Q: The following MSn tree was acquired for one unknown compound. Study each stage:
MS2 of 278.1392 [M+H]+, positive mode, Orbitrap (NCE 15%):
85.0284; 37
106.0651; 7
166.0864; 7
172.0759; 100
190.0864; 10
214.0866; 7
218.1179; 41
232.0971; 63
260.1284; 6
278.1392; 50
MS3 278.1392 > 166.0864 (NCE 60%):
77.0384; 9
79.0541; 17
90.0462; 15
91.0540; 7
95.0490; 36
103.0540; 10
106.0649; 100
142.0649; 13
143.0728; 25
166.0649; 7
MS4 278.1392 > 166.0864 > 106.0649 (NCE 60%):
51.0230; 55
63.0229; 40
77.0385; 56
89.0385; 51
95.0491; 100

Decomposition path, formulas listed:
C15H20NO4+ -(C6H8O2)-> C9H12NO2+ -(C2H4O2)-> C7H8N+
Question: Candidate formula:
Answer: C15H19NO4
Question: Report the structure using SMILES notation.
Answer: CCOC1CC1C(=O)Nc1ccc(CCC(=O)O)cc1
